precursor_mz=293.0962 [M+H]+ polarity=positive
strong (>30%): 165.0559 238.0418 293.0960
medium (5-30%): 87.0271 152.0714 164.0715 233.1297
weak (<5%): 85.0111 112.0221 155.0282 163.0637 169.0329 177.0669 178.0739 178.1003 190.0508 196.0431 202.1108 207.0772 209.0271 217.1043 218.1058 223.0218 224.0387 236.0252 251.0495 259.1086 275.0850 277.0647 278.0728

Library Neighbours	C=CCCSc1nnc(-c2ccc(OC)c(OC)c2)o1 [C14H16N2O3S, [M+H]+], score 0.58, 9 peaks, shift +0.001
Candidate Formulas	C14H16N2O3S (+2.6 ppm), C10H15F2N4O2P (-3.9 ppm), C12H13FN6S (-5.9 ppm), C16H17ClO3 (+7.9 ppm), C14H19ClF2S (+8.6 ppm); 46 CHNOPSFCl formulas within 10 ppm
Formula	C14H16N2O3S
Precursor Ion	C14H17N2O3S+
Fragments	278.0728 C13H14N2O3S+; 238.0418 C10H10N2O3S+; 87.0271 C4H7S+
Smiles	c1cc(-c2nnc(SCC(=C)C)o2)cc(OC)c1OC
Name	2-(3,4-dimethoxyphenyl)-5-[(2-methylprop-2-en-1-yl)sulfanyl]-1,3,4-oxadiazole
Instrument	Bruker timsTOF Pro 2
Collision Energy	20 eV
Ccs	169.3
